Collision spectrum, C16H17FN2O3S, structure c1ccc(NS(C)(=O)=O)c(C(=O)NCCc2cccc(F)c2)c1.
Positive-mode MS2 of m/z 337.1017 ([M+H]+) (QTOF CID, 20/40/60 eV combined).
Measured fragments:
strong (>30%): 198.023 [C8H8NO3S+] 119.037 [C7H5NO+] 140.088 [C8H11FN+] 120.044 [C7H6NO+] 123.061 [C8H8F+]
medium (5-30%): 92.026 104.050 [C7H6N+] 105.057 [C7H7N+] 134.060 [C8H8NO+] 103.054 [C8H7+] 337.102 [C16H18FN2O3S+] 136.064 132.045 [C8H6NO+] 258.117 [C15H15FN2O+] 133.052 [C8H7NO+] 200.019
Ion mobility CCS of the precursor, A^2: 171.7
